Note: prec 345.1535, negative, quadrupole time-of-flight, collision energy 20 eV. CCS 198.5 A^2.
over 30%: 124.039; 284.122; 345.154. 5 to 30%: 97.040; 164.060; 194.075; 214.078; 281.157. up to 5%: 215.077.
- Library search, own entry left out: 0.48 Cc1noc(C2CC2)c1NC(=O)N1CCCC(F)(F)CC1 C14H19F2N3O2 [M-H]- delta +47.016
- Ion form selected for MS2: [M-H]-
- Proposed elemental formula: C15H21F3N4O2
- How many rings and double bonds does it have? 6
- In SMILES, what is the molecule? Cc1noc(C2CC2)c1NC(=O)N1CCCN(CC(F)(F)F)CC1
